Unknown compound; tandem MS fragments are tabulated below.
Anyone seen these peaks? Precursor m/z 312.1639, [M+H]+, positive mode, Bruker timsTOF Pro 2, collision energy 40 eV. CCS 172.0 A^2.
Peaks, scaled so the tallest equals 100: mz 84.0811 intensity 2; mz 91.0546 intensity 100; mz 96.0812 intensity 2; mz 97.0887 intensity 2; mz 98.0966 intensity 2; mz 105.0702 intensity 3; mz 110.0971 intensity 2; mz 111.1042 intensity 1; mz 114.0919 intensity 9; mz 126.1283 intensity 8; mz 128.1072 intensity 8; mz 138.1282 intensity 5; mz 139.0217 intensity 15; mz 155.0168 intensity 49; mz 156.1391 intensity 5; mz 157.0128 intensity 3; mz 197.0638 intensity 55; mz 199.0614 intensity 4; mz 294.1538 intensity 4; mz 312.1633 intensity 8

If [M+H]+ is correct, the neutral compound is 312.1639 - 1.0073 = 311.1566 Da.
Formula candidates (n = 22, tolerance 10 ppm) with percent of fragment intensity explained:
C14H19F2N5O +2.8 ppm, 92%
C16H25NO3S +3.6 ppm, 97%
C11H26ClN5OS +6.3 ppm, 54%
C17H18FN5 +6.4 ppm, 82%
C13H21N5O4 -8.8 ppm, 54%
C16H25NO3S is favoured by the fragmentation data (+3.6 ppm; RDBE 5).
Consistent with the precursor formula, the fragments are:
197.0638 C10H13O2S+, loss of C6H13NO
155.0168 C7H7O2S+, loss of C9H19NO
139.0217 C7H7OS+, loss of C9H19NO2
114.0919 C6H12NO+, loss of C10H14O2S
91.0546 C7H7+, loss of C9H19NO3S
Matched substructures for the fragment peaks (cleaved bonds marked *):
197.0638 *CCCS(=O)(=O)c1cccc(C)c1
155.0168 *S(=O)(=O)c1cccc(C)c1
114.0919 *N1CCCCC1CO
91.0546 *c1cccc(C)c1
Spectrum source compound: Cc1cccc(S(=O)(=O)CCCN2CCCCC2CO)c1, C16H25NO3S.
